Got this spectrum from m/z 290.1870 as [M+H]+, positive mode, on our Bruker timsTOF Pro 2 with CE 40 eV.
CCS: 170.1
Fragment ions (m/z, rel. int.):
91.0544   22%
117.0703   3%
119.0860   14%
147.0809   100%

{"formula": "C16H23N3O2", "smiles": "CCCc1ccc(C(=O)N2CCCN(C(N)=O)CC2)cc1"}
